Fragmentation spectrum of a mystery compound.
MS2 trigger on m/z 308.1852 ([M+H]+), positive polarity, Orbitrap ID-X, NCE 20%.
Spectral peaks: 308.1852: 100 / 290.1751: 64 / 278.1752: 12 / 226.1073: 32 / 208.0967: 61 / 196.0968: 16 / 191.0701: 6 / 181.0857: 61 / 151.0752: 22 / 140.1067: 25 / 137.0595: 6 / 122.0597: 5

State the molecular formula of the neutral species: C17H25NO4
Resolved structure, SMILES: CCOc1cc(CO)ccc1OCC(=O)NC1CCCCC1
